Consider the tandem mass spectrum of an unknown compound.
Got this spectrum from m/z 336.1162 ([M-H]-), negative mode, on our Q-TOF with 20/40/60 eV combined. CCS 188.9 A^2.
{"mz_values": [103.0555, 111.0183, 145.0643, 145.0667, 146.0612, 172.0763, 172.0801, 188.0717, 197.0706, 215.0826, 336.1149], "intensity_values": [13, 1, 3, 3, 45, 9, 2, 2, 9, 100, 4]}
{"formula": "C19H16FN3O2", "name": "4-ethenyl-N-{1-[3-(3-fluorophenyl)-1,2,4-oxadiazol-5-yl]ethyl}benzamide", "smiles": "C=Cc1ccc(C(=O)NC(C)c2nc(-c3cccc(F)c3)no2)cc1"}
